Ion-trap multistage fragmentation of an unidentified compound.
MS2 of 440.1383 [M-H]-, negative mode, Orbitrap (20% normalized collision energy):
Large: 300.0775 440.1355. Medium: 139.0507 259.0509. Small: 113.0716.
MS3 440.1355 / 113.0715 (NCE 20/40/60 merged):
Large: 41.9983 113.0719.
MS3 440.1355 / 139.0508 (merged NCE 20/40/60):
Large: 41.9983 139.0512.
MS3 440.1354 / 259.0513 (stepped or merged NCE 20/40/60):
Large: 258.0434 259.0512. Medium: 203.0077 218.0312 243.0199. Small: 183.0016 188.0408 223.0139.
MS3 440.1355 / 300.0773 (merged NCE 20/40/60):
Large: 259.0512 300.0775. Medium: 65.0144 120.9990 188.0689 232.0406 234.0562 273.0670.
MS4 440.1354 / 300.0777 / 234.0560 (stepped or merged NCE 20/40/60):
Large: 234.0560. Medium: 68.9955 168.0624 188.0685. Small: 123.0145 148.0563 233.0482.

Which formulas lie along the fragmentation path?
C19H21F3N5O2S-, minus C14H12F3N3OS gives C5H9N2O-
C19H21F3N5O2S-, minus C13H14F3N3S gives C6H7N2O2-
formula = C19H22F3N5O2S
name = alpelisib
smiles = Cc1nc(NC(=O)N2CCCC2C(N)=O)sc1-c1ccnc(C(C)(C)C(F)(F)F)c1
